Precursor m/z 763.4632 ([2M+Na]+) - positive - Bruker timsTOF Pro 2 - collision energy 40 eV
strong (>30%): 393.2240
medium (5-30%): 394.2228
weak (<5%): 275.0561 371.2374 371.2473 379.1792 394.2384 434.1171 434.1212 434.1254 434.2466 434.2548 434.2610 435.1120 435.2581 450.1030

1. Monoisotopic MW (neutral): 370.2369
2. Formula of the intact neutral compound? C21H30N4O2
3. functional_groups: urea, benzene ring, pyrazole
4. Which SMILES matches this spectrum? CC(C)c1nn(-c2ccccc2)cc1CNC(=O)NC1CCOC(C)(C)C1
5. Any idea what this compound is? 1-(2,2-dimethyloxan-4-yl)-3-{[1-phenyl-3-(propan-2-yl)-1H-pyrazol-4-yl]methyl}urea
